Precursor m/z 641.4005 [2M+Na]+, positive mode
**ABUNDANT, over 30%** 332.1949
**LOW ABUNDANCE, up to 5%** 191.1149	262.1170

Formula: C16H27N3O3
Precursor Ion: C32H54N6NaO6+
Fragments: 332.1949 C16H27N3NaO3+, 262.1170 C11H17N3NaO3+
Rdbe: 5
Smiles: CCC(CC)c1cc(CNC(=O)NC2CCCCC2O)on1
Instrument: Bruker timsTOF Pro 2
Collision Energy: 40 eV
Ccs: 250.1
